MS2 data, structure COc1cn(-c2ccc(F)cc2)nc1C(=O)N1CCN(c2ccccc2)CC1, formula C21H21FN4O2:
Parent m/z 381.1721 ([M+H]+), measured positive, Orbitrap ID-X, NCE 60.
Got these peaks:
Abundant:
219.0564
Less abundant:
70.0283 / 122.0397 / 237.0669
Low abundance:
109.0443 / 136.0554 / 176.0380 / 214.0609 / 222.0437
